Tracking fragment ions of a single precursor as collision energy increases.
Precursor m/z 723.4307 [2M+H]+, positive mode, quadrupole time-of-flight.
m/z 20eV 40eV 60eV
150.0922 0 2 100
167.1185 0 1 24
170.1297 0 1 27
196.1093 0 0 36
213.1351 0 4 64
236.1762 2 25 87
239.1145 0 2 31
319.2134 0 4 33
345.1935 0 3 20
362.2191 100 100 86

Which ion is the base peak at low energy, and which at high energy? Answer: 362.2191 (C18H28N5O3+) and 150.0922 (C9H12NO+), respectively.
{"fragments": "362.2191 C18H28N5O3+; 345.1935 C18H25N4O3+; 319.2134 C17H27N4O2+; 239.1145 C10H15N4O3+; 236.1762 C13H22N3O+; 213.1351 C9H17N4O2+; 196.1093 C9H14N3O2+; 170.1297 C8H16N3O+", "formula": "C18H27N5O3", "smiles": "CC(C)Cc1c[nH]c(C(=O)N2CC(N(C)C(=O)C3(NC(N)=O)CC3)C2)c1"}
